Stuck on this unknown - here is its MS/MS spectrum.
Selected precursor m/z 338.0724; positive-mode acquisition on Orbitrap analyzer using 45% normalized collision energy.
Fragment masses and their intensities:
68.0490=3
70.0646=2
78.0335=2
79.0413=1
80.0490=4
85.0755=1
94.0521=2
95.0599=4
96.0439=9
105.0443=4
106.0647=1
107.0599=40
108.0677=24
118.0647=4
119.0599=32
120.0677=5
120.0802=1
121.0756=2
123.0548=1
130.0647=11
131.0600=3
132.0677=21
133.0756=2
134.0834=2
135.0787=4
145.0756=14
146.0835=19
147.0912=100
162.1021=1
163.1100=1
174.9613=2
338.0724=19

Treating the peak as [M+H]+ leaves a neutral of 338.0724 - 1.0073 = 337.0651 Da.
Elemental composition C15H16ClN3O2S (-0.2 ppm, RDBE 9), picked from 47 formulas within 5 ppm.
Fragments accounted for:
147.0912 C9H11N2+, loss of C6H6ClNO2S
132.0677 C8H8N2+, loss of C7H9ClNO2S
119.0599 C7H7N2+, loss of C8H10ClNO2S
108.0677 C6H8N2+, loss of C9H9ClNO2S
107.0599 C6H7N2+, loss of C9H10ClNO2S
Rough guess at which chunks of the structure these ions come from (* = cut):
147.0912 *C1CCN(c2ccccn2)C1
132.0677 *CCN(C*)c1ccccn1
Correct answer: O=S(=O)(NC1CCN(c2ccccn2)C1)c1cccc(Cl)c1 with formula C15H16ClN3O2S
